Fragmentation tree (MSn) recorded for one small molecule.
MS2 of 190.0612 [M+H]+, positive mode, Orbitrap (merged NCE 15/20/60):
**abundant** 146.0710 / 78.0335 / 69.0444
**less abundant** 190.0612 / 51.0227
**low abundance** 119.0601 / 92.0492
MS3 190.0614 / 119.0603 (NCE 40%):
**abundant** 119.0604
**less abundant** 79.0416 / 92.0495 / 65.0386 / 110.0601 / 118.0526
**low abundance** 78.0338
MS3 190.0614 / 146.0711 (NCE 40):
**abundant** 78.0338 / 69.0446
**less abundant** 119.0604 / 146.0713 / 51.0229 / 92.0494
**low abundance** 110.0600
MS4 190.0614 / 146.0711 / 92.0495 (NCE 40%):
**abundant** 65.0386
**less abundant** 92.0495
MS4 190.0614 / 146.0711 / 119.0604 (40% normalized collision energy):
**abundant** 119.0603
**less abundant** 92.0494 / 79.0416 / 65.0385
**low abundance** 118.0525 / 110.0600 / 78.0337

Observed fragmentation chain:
C9H8N3O2+, minus CO2 gives C8H8N3+, minus C2H2N2 gives C6H6N+
C9H8N3O2+, minus CO2 gives C8H8N3+, minus CHN gives C7H7N2+
Question: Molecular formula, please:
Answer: C9H7N3O2
Question: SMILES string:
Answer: O=C(O)c1cc(-n2ccnc2)ccn1
